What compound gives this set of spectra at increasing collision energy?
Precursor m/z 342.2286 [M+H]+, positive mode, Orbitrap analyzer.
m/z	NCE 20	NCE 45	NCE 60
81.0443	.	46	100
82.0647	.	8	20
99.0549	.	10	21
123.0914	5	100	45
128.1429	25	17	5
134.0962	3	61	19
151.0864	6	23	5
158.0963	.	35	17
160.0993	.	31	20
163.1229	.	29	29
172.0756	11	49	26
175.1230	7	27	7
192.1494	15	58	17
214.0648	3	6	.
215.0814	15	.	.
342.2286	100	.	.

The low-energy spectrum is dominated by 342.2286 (C19H28N5O+), the high-energy spectrum by 81.0443 (C4H5N2+).
1. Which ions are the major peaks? 192.1494 C11H18N3+; 175.1230 C11H15N2+; 163.1229 C10H15N2+; 160.0993 C10H12N2+; 158.0963 C11H12N+; 151.0864 C8H11N2O+; 134.0962 C9H12N+; 123.0914 C7H11N2+
2. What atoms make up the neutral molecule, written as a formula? C19H27N5O
3. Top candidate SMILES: CC(C)n1ccc(CC(=O)N2CCc3nc(C(C)(C)C)ncc3C2)n1
